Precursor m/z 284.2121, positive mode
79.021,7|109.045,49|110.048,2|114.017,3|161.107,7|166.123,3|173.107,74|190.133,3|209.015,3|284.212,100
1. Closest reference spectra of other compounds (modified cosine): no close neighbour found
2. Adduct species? [M+H-H2O]+
3. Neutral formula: C18H27N3O
4. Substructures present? alcohol; secondary amine; benzene ring; imidazole
5. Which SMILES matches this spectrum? OC1(CNCc2nc3ccccc3n2CCC)CCCCC1
6. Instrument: Orbitrap ID-X
7. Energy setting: NCE 20
